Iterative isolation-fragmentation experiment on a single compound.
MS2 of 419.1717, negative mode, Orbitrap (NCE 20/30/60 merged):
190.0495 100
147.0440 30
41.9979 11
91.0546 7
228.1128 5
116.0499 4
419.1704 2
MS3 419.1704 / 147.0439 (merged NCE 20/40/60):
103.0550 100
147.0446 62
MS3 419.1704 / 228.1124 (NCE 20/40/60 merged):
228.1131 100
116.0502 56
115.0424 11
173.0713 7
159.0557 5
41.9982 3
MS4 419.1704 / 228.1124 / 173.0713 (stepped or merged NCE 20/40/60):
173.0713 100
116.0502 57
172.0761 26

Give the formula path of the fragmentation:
C23H23N4O4-, minus C16H18NO3 gives C7H5N3O-
C23H23N4O4-, minus C10H9NO3 gives C13H14N3O-, minus C3H5N gives C10H9N2O-
1. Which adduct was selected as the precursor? [M-H]-
2. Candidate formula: C23H24N4O4
3. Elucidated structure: O=C(O)C(Cc1ccccc1)NC(=O)N1CCN(C(=O)c2cc3ccccc3[nH]2)CC1
